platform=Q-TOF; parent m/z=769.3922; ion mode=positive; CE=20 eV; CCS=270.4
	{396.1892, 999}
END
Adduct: [2M+Na]+
Formula: C20H27N3O4
